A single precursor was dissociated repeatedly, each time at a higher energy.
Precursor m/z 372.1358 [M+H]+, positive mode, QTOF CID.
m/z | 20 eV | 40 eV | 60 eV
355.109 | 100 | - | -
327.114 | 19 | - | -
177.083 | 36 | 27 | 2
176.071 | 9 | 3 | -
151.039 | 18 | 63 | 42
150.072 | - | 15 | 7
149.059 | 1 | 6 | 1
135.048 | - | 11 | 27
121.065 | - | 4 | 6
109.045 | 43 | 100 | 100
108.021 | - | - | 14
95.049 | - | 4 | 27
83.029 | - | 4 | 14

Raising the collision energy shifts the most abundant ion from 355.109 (C19H16FN2O4+) to 109.045 (C7H6F+).
- Assign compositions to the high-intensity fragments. 355.109 C19H16FN2O4+, 327.114 C18H16FN2O3+, 177.083 C10H10FN2+, 151.039 C8H7O3+, 109.045 C7H6F+, 95.049 C6H7O+
- Formula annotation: C19H18FN3O4
- Canonical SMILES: O(C)c1ccc(C(N)=O)c(OC(C)c2nc(Cc3ccc(F)cc3)no2)c1
- Substance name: 2-(1-{3-[(4-fluorophenyl)methyl]-1,2,4-oxadiazol-5-yl}ethoxy)-4-methoxybenzamide
